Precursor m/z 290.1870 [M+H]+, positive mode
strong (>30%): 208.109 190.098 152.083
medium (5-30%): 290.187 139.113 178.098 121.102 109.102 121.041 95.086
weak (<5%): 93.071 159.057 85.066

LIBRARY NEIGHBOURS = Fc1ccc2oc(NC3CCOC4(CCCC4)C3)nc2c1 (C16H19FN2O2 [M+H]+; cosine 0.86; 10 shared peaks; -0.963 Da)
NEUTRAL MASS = 289.1790
FORMULA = C16H23N3O2
FRAGMENTS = 208.109 C10H14N3O2+; 190.098 C10H12N3O+; 178.098 C9H12N3O+; 152.083 C7H10N3O+; 139.113 C9H15O+
SMILES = CNC(=O)c1cccnc1NC1CCOC2(CCCC2)C1
INSTRUMENT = Bruker timsTOF Pro 2
COLLISION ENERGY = 20 eV
CCS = 170.1
